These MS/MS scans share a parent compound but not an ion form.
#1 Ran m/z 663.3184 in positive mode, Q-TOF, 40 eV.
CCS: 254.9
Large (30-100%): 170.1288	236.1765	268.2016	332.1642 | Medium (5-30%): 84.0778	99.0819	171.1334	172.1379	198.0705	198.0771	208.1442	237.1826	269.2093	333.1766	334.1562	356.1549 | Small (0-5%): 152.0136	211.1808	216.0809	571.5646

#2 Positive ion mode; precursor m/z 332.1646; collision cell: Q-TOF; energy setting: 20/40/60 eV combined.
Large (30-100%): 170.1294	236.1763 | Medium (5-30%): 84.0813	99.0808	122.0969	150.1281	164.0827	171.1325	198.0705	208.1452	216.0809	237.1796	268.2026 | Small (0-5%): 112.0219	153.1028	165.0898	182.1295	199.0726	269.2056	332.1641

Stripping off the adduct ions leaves 331.1556 from 663.3184 as [2M+H]+; 331.1573 from 332.1646 as [M+H]+.
Give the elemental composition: C14H25N3O4S. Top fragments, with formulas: from the [2M+H]+ precursor, 332.1642 C14H26N3O4S+, 198.0705 C8H12N3OS+, 170.1288 C8H16N3O+, 99.0819 C6H11O+. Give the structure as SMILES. COCC1(S(=O)(=O)N2CCCC(N3CCNC3=O)C2)CCC1.
